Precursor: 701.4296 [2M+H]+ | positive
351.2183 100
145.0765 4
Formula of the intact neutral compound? C21H26N4O
State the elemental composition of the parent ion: C42H53N8O2+
Which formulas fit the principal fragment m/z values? 351.2183 C21H27N4O+; 145.0765 C9H9N2+
Give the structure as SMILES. O=C(NCc1cnn(-c2ccccc2)c1)NC1CC2CC1C1CCCC21
MS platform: Bruker timsTOF Pro 2
Energy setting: 20 eV
CCS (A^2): 267.0
